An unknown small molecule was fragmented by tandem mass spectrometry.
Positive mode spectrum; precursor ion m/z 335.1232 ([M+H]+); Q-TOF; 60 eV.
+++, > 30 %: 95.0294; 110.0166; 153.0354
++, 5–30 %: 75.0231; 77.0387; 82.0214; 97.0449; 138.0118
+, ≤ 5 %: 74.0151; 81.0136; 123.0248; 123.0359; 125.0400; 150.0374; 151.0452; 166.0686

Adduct [M+H]+ -> M = 335.1232 - 1.0073 = 334.1159 Da
77 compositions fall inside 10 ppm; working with C17H19FN2O2S (+2.4 ppm; RDBE 9).
Fragment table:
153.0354 C8H6FO2+, loss of C9H14N2S
138.0118 C7H3FO2+, loss of C10H17N2S
110.0166 C6H3FO+, loss of C11H17N2OS
97.0449 C6H6F+, loss of C11H14N2O2S
95.0294 C6H4F+, loss of C11H16N2O2S
Structural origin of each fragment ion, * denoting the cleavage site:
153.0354 *C(=O)c1cc(F)ccc1OC
138.0118 *Oc1ccc(F)cc1C(*)=O
110.0166 *Oc1ccc(F)cc1*
97.0449 *c1ccc(F)cc1*
Structure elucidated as COc1ccc(F)cc1C(=O)N1CCCC(c2nc(C)cs2)C1; its formula is C17H19FN2O2S.
